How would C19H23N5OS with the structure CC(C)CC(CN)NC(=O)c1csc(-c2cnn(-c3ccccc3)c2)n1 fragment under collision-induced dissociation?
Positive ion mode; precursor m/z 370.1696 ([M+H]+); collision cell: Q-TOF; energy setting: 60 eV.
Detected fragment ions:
mz = np.array([77.039, 104.050, 128.050, 142.053, 155.061, 169.064, 175.033, 182.072, 194.072, 226.045, 253.055, 254.041])
intensity = np.array([3, 7, 4, 4, 11, 51, 6, 100, 3, 31, 10, 20])
Ion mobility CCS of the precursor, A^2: 202.2
